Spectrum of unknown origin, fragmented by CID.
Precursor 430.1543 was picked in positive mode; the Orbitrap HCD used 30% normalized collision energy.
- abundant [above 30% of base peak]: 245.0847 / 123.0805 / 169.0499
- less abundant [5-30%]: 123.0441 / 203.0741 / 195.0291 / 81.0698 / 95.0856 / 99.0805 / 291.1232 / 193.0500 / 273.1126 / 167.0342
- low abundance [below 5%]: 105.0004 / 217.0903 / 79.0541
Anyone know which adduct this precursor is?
[M+NH4]+
Which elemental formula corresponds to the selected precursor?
C19H28NO8S+
What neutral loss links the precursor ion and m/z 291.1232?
C3H9NO3S
Neutral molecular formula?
C19H24O8S
What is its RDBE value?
8
What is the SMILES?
CC1CCCC(SCC(O)C(=O)O)CC(=O)c2c(O)cc(O)cc2CC(=O)O1
Which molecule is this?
Sumalarin C
